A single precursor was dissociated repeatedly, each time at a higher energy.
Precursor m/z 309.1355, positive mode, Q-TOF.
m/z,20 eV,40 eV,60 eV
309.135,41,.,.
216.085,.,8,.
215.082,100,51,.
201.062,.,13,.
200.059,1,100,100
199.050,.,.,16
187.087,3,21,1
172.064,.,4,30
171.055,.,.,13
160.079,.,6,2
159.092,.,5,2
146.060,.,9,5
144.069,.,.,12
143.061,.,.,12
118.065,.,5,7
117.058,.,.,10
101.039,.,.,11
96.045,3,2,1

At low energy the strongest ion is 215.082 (C12H11N2O2+), but at high energy 200.059 (C11H8N2O2+) outgrows it.
Which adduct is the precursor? [M+H]+. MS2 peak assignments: 215.082 C12H11N2O2+, 200.059 C11H8N2O2+, 199.050 C11H7N2O2+, 187.087 C11H11N2O+, 172.064 C10H8N2O+, 171.055 C10H7N2O+, 144.069 C9H8N2+, 143.061 C9H7N2+. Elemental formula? C17H16N4O2. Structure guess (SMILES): COc1ccccc1-c1nn(C)cc1C(=O)Nc1ccncc1.
